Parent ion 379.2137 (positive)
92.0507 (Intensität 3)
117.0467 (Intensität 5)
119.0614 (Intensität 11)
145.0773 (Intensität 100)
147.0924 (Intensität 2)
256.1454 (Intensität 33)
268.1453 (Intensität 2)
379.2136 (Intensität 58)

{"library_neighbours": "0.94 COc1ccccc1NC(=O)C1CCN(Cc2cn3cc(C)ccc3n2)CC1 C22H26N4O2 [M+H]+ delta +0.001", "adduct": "[M+H]+", "candidate_formulas": "C22H26N4O2 (+2.2 ppm), C12H24F2N10O2 (+3.3 ppm), C16H28F2N4O4 (-3.8 ppm), C21H30O6 (+5.8 ppm), C11H28F2N6O6 (+6.8 ppm); 52 CHNOPSFCl formulas within 10 ppm", "formula": "C22H26N4O2", "fragments": "256.1454 C15H18N3O+; 145.0773 C9H9N2+; 119.0614 C7H7N2+; 117.0467 C7H5N2+; 92.0507 C6H6N+", "smiles": "COc1ccccc1NC(=O)C1CCN(Cc2cn3c(C)cccc3n2)CC1", "instrument": "Bruker timsTOF Pro 2", "collision_energy": "stepped 20/40/60 eV", "ccs": "195.0"}
